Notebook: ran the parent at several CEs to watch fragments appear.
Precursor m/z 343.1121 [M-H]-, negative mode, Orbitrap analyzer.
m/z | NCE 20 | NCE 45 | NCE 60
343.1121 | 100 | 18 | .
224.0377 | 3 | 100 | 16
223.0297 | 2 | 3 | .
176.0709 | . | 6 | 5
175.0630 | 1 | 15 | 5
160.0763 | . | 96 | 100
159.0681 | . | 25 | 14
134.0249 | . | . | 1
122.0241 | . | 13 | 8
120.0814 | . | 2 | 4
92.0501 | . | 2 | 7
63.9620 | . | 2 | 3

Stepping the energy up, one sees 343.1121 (C18H19N2O3S-) lose its lead to 160.0763 (C10H10NO-).
- What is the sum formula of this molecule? C18H20N2O3S
- Name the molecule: N-[4-[(2,6-dimethylphenyl)sulfamoyl]phenyl]cyclopropanecarboxamide
- Proposed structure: Cc1cccc(C)c1NS(=O)(=O)c1ccc(NC(=O)C2CC2)cc1
